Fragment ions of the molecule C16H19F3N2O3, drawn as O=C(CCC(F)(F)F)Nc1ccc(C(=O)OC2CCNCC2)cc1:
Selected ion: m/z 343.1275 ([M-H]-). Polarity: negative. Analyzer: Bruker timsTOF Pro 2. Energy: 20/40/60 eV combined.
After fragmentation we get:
<peaks>
303.115:999
283.109:889
323.122:787
343.128:612
255.115:253
200.035:235
154.030:188
176.052:88
</peaks>
